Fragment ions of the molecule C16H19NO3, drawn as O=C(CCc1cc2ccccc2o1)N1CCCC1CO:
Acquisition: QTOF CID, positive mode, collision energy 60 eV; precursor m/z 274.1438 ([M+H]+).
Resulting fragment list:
strong (>30%): 131.0500 [C9H7O+]
medium (5-30%): 77.0394 [C6H5+] 84.0814 [C5H10N+] 102.0917 [C5H12NO+] 103.0548 [C8H7+]
weak (<5%): 105.0336 [C7H5O+] 115.0547 [C9H7+] 117.0707 [C9H9+]
